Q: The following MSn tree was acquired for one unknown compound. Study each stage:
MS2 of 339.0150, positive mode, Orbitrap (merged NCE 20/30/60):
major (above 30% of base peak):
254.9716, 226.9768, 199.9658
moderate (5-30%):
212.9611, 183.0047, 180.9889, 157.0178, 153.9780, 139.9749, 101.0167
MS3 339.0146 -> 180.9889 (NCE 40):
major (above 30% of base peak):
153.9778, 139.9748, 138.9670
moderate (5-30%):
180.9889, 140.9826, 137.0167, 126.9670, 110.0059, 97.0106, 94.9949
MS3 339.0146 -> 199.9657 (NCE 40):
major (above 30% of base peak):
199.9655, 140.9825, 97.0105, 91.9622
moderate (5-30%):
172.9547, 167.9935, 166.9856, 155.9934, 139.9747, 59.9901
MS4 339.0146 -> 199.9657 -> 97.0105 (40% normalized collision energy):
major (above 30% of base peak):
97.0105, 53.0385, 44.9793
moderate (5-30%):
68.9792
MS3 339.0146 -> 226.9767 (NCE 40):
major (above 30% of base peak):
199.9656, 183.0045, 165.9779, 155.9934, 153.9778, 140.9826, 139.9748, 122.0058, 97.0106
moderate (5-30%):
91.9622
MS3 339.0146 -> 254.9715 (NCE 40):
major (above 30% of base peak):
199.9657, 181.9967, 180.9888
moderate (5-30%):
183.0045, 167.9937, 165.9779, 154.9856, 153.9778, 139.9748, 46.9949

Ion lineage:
C11H11N6OS3+ -(C4H6N4OS)-> C7H5N2S2+
C11H11N6OS3+ -(C3H4N4O)-> C8H7N2S3+
C11H11N6OS3+ -(C2H4N4)-> C9H7N2OS3+
Adduct: [M+H]+
Formula: C11H10N6OS3
Smiles: Cn1nnnc1SCC(=O)Nc1nc(-c2cccs2)cs1
Name: 2-[(1-methyl-1H-tetraazol-5-yl)sulfanyl]-N-[4-(2-thienyl)-1,3-thiazol-2-yl]acetamide
